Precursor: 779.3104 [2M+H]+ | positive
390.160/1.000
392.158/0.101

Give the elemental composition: C18H23N5O3S
MS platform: Bruker timsTOF Pro 2
Energy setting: 20 eV
CCS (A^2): 269.6
